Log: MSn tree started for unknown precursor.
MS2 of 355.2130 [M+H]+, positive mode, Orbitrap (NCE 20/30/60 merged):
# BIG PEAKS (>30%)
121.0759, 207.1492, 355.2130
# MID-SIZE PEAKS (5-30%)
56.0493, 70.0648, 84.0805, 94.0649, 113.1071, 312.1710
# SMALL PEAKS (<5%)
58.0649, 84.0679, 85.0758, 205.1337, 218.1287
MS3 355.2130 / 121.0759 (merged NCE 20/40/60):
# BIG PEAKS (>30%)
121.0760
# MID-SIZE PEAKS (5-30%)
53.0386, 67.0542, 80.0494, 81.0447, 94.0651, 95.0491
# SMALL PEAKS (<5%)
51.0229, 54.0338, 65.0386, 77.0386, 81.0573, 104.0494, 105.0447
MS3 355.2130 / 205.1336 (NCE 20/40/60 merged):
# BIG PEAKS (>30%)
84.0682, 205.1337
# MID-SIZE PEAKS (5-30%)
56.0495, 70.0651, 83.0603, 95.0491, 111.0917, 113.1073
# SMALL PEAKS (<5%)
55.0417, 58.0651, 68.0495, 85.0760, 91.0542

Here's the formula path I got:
C20H27N4O2+, minus C13H18N2O2 gives C7H9N2+
C20H27N4O2+, minus C8H10N2O gives C12H17N2O+
Q: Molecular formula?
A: C20H26N4O2
Q: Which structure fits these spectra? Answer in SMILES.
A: O=C(C1CCc2[nH]ncc2C1)N1CCN(CCOc2ccccc2)CC1
